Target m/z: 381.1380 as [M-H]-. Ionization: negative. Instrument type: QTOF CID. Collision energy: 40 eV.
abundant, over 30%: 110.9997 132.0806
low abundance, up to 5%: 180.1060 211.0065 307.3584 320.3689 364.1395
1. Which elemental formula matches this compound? C22H23ClN2O2
2. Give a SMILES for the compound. O=C(Nc1ccc2c(c1)CCC2)C1CCN(C(=O)c2ccc(Cl)cc2)CC1
3. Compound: 1-(4-chlorobenzoyl)-N-(2,3-dihydro-1H-inden-5-yl)piperidine-4-carboxamide
